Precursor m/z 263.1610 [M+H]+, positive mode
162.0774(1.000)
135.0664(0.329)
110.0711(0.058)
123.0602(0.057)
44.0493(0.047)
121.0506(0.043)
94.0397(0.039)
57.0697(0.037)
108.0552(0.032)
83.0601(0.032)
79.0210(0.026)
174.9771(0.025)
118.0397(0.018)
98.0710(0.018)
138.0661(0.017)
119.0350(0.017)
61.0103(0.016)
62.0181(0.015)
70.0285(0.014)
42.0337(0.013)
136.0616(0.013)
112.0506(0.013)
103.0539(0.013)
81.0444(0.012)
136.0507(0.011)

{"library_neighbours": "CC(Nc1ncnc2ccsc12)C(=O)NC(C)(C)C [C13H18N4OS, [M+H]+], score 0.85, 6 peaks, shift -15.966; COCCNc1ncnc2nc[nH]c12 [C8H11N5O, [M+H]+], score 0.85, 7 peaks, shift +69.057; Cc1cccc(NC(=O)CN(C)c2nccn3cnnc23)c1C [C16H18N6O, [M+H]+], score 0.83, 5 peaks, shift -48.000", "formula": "C12H18N6O", "fragments": "162.0774 C7H8N5+, 121.0506 C5H5N4+, 44.0493 C2H6N+", "rdbe": "7", "groups": "amide, imidazole, pyrimidine", "smiles": "CC(Nc1ncnc2nc[nH]c12)C(=O)NC(C)(C)C", "instrument": "Orbitrap ID-X", "collision_energy": "NCE 60"}
